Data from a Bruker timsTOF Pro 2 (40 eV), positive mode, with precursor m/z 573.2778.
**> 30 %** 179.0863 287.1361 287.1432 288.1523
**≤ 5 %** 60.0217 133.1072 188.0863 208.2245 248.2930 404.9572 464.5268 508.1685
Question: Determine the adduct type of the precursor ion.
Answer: [2M+H]+
Question: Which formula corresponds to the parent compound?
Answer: C13H22N2O3S
